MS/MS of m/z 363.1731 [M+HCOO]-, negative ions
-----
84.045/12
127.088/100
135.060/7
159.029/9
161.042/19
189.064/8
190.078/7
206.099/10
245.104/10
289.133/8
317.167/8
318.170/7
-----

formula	C18H23FN2O2
smiles	CC1CN(C(=O)C2(Cc3cccc(F)c3)CCC2)CC1C(N)=O
instrument	Bruker timsTOF Pro 2
collision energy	40 eV
ccs	195.1
